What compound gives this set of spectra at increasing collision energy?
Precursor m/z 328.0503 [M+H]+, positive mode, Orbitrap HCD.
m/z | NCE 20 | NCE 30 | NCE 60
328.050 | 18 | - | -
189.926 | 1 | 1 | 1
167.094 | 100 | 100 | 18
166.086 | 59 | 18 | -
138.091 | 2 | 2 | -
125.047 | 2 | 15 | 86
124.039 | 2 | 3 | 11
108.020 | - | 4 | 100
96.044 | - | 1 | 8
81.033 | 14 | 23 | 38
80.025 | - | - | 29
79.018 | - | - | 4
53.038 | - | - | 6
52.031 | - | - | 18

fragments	167.094 C9H13NO2+; 166.086 C9H12NO2+; 125.047 C6H7NO2+; 124.039 C6H6NO2+; 81.033 C5H5O+; 52.031 C4H4+
formula	C15H15Cl2NO3
smiles	CC(C)NC(=O)c1ccc(COc2cc(Cl)ccc2Cl)o1
